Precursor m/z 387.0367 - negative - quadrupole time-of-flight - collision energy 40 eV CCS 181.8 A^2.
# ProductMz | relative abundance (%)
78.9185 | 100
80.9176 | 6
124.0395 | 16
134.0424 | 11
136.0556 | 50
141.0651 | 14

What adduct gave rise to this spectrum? [M+HCOO]-. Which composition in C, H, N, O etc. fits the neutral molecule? C14H16BrFN2O2. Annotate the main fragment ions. 141.0651 C6H9N2O2-; 136.0556 C8H7FN-; 134.0424 C8H5FN-; 124.0395 C6H6NO2-; 78.9185 Br-. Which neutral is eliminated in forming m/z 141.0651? C9H8BrFO2. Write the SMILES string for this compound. CN1CC(C(=O)NCCc2ccc(F)c(Br)c2)CC1=O.
